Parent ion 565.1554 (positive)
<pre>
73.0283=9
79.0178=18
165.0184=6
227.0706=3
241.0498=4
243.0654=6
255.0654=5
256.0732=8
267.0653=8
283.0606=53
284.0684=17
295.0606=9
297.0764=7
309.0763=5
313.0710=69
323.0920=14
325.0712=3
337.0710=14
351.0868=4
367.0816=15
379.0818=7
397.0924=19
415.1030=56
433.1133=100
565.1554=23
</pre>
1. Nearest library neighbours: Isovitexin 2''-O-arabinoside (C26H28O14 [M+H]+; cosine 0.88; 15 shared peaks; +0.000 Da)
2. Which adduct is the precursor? [M+H]+
3. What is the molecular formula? C26H28O14
4. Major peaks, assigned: 433.1133 C21H21O10+; 415.1030 C21H19O9+; 313.0710 C17H13O6+
5. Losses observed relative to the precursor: C5H8O4 (an anhydropentose) to 433.1133
6. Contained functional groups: phenol; alcohol; glycoside; benzene ring
7. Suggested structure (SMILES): O=c1c(-c2ccc(O)cc2)coc2c(C3OC(CO)C(O)C(OC4OCC(O)C(O)C4O)C3O)c(O)cc(O)c12
8. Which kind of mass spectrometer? Orbitrap ID-X, MSn scans merged into one pseudo-MS2
9. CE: stepped or merged NCE 20/30/40/60
